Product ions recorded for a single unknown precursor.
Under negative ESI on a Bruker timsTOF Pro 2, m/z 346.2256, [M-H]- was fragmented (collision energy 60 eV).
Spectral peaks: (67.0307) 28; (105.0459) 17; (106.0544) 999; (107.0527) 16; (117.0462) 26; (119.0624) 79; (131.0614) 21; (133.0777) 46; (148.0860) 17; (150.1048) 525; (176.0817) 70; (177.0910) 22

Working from [M-H]-: M = 346.2256 + 1.0073 = 347.2329 Da.
10 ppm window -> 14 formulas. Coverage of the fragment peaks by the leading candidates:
C18H29N5O2 +2.2 ppm, 99%
C13H27F2N9 -8.3 ppm, 95%
C16H28F3N5 +9.2 ppm, 96%
C23H29N3 -9.4 ppm, 93%
Selected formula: C18H29N5O2 (error +2.2 ppm, RDBE 7).
Which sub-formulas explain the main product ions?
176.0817 C9H10N3O-, loss of C9H18N2O
150.1048 C8H12N3-, loss of C10H16N2O2
133.0777 C8H9N2-, loss of C10H19N3O2
119.0624 C7H7N2-, loss of C11H21N3O2
106.0544 C6H6N2-, loss of C12H22N3O2
Parts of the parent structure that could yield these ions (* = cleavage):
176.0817 *C(=O)N1CCCCC1c1cn[nH]c1
150.1048 *N1CCCCC1c1cn[nH]c1
133.0777 *CCCCC(*)c1cn[nH]c1
119.0624 *CCCC(*)c1cn[nH]c1
So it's CC(=O)N1CCC(CCNC(=O)N2CCCCC2c2cn[nH]c2)CC1, which fits C18H29N5O2.
